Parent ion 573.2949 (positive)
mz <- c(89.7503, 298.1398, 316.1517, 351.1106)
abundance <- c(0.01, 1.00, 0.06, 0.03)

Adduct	[2M+Na]+
Formula	C16H21NO3
Fragments	298.1398 C16H21NNaO3+
Rdbe	7
Instrument	Bruker timsTOF Pro 2
Collision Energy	20 eV
Ccs	232.7
